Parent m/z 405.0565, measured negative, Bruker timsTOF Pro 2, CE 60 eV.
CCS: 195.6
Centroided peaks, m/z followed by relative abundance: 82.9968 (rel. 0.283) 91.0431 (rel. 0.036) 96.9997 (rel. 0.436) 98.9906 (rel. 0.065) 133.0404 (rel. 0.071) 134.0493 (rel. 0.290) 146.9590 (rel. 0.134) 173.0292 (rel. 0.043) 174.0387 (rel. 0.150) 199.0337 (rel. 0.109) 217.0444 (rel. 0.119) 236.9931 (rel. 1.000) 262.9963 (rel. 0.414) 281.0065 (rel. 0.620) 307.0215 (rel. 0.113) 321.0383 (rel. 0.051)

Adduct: [M-H]-
Neutral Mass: 406.0633
Formula: C16H17F3N2O3S2
Smiles: CCC(CC(F)(F)F)NC(=O)c1ccc(NS(=O)(=O)c2cccs2)cc1
Name: 4-(thiophene-2-sulfonamido)-N-(1,1,1-trifluoropentan-3-yl)benzamide
